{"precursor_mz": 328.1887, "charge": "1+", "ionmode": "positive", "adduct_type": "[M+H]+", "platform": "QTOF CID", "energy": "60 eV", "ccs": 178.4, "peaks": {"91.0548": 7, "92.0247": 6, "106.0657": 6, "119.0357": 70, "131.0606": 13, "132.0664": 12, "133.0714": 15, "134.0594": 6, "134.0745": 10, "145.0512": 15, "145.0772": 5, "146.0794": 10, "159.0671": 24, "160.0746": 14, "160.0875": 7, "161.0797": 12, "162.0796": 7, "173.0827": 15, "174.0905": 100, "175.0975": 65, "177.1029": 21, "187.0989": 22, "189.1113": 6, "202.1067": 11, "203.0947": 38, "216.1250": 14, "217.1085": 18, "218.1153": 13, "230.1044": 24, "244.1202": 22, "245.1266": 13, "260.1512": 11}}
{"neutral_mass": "327.1808", "fragments": "244.1202 C12H14N5O+, 230.1044 C11H12N5O+, 217.1085 C11H13N4O+, 203.0947 C10H11N4O+, 187.0989 C10H11N4+, 175.0975 C9H11N4+, 159.0671 C8H7N4+, 119.0357 C5H3N4+", "formula": "C16H21N7O", "rdbe": "10", "smiles": "CN(CCn1cccn1)C(=O)c1cc(C(C)(C)C)n2ncnc2n1"}
